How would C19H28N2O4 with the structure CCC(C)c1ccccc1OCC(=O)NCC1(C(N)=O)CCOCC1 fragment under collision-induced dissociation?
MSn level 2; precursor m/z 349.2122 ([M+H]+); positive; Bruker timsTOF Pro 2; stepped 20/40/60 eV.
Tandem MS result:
77.039 | 13 C6H5+,
79.054 | 15 C6H7+,
91.055 | 31 C7H7+,
96.081 | 13 C6H10N+,
97.065 | 80 C6H9O+,
107.050 | 19 C7H7O+,
121.065 | 47 C8H9O+,
152.071 | 11 C8H10NO2+,
218.118 | 10 C13H16NO2+,
274.181 | 34 C17H24NO2+,
304.191 | 100 C18H26NO3+,
332.186 | 100 C19H26NO4+
CCS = 184.6
